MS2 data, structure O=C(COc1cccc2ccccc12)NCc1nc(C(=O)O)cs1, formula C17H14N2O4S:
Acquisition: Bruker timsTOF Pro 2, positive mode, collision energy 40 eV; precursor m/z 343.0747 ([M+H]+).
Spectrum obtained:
MEDIUM: 280.0432 [C16H10NO2S+] / 199.0190 / 171.0232 / 169.0658 [C12H9O+] / 144.0578 [C10H8O+] / 141.9964 [C5H4NO2S+] / 141.0126 [C5H5N2OS+] / 138.9965 [C5H3N2OS+] / 127.0550 [C10H7+] / 112.0091 [C4H4N2S+] / 111.9860 [C4H2NOS+] / 98.0068 [C4H4NS+]
TALL: 268.0433 / 157.0654 [C11H9O+] / 153.0124 [C6H5N2OS+] / 129.0703 [C10H9+]
CCS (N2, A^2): 176.4
